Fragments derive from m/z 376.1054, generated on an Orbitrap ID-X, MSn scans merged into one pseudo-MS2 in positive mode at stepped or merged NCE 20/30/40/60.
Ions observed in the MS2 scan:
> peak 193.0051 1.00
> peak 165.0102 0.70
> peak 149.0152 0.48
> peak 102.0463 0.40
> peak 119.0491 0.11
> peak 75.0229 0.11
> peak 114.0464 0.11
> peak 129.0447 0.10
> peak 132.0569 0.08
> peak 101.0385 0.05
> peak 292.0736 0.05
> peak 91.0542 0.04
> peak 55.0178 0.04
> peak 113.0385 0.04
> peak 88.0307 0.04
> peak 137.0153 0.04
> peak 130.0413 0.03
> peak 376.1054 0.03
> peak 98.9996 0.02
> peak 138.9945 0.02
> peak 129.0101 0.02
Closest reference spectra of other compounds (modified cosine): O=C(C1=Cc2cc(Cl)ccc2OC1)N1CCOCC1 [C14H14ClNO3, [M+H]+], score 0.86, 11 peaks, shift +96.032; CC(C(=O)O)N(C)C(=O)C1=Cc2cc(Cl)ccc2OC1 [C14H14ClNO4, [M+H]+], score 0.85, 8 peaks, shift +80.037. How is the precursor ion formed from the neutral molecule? [M+H]+. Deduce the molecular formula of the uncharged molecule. C18H18ClN3O4. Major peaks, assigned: 193.0051 C10H6ClO2+; 165.0102 C9H6ClO+; 149.0152 C9H6Cl+. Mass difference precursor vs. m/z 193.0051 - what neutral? C8H13N3O2. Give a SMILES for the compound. COC1CC(c2nnc(C)o2)N(C(=O)C2=Cc3cc(Cl)ccc3OC2)C1. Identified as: 2-[(2R,4R)-1-(6-chloro-2H-chromene-3-carbonyl)-4-methoxypyrrolidin-2-yl]-5-methyl-1,3,4-oxadiazole.
